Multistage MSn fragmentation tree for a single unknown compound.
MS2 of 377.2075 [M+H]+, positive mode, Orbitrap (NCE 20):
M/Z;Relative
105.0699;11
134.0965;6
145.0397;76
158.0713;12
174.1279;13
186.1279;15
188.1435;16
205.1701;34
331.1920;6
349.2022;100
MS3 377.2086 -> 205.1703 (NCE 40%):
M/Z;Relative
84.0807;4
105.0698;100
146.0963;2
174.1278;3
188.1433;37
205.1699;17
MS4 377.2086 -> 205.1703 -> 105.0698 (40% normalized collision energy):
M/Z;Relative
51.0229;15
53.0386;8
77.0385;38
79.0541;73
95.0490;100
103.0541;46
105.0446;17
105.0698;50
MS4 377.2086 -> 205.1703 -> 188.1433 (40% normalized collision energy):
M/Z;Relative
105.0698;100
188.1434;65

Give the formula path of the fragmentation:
C21H25N6O+ -(C8H4N4O)-> C13H21N2+ -(C5H12N2)-> C8H9+
C21H25N6O+ -(C8H4N4O)-> C13H21N2+ -(H3N)-> C13H18N+
Neutral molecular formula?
C21H24N6O
Structural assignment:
O=C(NCC1CCN(CCc2ccccc2)C1)c1ccc(-n2cnnn2)cc1
